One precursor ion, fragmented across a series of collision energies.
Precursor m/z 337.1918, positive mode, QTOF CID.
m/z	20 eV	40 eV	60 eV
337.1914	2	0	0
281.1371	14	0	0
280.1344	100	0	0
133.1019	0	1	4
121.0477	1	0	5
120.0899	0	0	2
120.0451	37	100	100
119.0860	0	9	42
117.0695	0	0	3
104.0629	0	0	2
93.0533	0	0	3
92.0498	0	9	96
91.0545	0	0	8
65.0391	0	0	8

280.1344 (C18H18NO2+) dominates at low energy and 120.0451 (C7H6NO+) at high energy.
1. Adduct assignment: [M+H]+
2. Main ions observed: 280.1344 C18H18NO2+; 120.0451 C7H6NO+; 119.0860 C9H11+; 92.0498 C6H6N+
3. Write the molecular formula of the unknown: C21H24N2O2
4. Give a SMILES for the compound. Cc1ccc(CCC(=O)Nc2ccc(C(=O)NC3CC3)cc2)c(C)c1
